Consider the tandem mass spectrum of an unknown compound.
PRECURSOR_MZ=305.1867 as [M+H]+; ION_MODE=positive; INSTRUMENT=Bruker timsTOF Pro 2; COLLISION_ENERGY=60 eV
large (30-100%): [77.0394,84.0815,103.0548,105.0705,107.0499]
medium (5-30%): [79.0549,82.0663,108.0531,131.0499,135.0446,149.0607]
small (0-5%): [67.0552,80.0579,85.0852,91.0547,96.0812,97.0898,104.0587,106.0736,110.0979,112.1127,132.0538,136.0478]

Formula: C17H24N2O3
Smiles: CN(C)CC1(NC(=O)CCc2ccc(C(=O)O)cc2)CCC1
